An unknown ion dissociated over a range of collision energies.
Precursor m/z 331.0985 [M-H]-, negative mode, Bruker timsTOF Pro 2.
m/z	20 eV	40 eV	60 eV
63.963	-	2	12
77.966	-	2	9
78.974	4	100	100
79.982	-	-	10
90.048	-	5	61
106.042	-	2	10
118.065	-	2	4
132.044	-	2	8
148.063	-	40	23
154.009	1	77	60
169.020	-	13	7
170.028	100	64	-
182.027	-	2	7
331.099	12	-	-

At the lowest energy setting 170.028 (C7H8NO2S-) is the base peak; at the highest, 78.974 (HNO2S-) is.
Q: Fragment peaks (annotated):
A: 170.028 C7H8NO2S-, 148.063 C6H6N5-, 90.048 C7H6-, 79.982 H2NO2S-, 78.974 HNO2S-, 63.963 O2S-
Q: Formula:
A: C14H16N6O2S
Q: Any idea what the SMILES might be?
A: Cc1nc2ccc(NCCc3ccc(S(N)(=O)=O)cc3)nn2n1
